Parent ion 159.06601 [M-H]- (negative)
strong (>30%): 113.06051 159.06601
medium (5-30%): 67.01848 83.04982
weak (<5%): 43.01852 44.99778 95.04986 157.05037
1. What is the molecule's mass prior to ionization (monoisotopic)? 160.0736
2. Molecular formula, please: C7H12O4
3. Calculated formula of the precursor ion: C7H11O4-
4. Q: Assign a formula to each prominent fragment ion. 113.06051 C6H9O2-, 83.04982 C5H7O-, 67.01848 C4H3O-
5. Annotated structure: O=C(O)C(O)C1CCOCC1
6. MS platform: Orbitrap ID-X
7. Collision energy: NCE 30
